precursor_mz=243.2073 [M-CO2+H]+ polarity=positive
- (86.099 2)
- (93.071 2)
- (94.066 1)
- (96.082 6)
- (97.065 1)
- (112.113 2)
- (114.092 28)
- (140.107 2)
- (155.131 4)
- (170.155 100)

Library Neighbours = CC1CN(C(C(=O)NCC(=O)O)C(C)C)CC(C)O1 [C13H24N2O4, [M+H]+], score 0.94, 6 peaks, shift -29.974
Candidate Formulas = C14H26N2O4 (+2.1 ppm), C15H22N6 (-2.6 ppm), C12H23FN6O (-6.6 ppm); 7 CHNOPSFCl formulas within 10 ppm
Formula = C14H26N2O4
Precursor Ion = C13H27N2O2+
Fragments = 170.155 C10H20NO+; 155.131 C9H17NO+; 114.092 C6H12NO+; 96.082 C6H10N+
Smiles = C(=O)(NC(C)C(=O)O)C(C(C)C)N1CC(C)OC(C)C1
Name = (2S)-2-[2-(2,6-dimethylmorpholin-4-yl)-3-methylbutanamido]propanoic acid
Instrument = Bruker timsTOF Pro 2
Collision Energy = 40 eV
